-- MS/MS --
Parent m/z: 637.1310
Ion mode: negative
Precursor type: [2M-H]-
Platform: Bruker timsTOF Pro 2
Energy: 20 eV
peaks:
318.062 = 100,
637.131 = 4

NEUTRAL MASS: 319.0690
FORMULA: C13H15F2NO4S
